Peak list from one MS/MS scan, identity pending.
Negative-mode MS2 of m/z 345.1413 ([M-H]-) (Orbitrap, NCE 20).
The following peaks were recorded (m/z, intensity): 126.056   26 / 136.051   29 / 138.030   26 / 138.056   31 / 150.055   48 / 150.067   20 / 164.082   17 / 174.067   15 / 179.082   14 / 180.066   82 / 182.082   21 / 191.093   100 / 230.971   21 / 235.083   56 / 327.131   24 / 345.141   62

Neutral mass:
346.1488
Interpreted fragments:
235.083 C10H11N4O3-; 191.093 C9H11N4O-; 180.066 C9H10NO3-; 150.055 C8H8NO2-; 138.056 C7H8NO2-
Formula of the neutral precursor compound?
C13H22N4O7
Identify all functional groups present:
carboxylic acid, amide, alcohol, methoxy, guanidine
SMILES:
COC(C(O)CO)C1OC(C(=O)O)=CC(N=C(N)N)C1NC(C)=O
Substance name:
Laninamivir
